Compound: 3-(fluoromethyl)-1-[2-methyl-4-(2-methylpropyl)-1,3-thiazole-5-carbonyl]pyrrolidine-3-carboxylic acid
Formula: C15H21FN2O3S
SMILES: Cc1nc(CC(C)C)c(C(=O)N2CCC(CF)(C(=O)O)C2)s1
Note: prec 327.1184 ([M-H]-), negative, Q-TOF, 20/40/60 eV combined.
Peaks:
327.1199|24 [C15H20FN2O3S-]
263.1222|1000 [C14H19N2OS-]
222.0956|49 [C12H16NOS-]
182.0647|141 [C9H12NOS-]
154.0703|58
139.0099|123 [C6H5NOS-]
122.0976|27
113.0431|153
CCS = 178.9
